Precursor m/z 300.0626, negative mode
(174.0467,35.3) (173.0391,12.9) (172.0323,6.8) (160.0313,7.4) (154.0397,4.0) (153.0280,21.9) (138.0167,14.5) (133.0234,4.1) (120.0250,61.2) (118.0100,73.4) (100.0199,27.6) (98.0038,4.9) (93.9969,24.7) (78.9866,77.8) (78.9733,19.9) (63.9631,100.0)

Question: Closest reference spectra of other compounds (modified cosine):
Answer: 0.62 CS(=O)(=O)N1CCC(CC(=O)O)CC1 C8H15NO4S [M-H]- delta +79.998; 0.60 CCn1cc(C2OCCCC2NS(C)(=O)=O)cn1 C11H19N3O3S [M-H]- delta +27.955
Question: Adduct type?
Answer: [M-H]-
Question: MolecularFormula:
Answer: C12H13F2N3O2S
Question: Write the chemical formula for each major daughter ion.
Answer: 174.0467 C9H5FN3-, 153.0280 C7H3F2N2-, 120.0250 C7H3FN-, 118.0100 C7HFN-, 93.9969 CH4NO2S-, 78.9866 CH3O2S-, 78.9733 HNO2S-, 63.9631 O2S-
Question: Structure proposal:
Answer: CS(=O)(=O)NC1CCN(c2c(F)cc(C#N)cc2F)C1
Question: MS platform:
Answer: Bruker timsTOF Pro 2
Question: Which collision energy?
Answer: 60 eV
Question: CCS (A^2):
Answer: 167.2
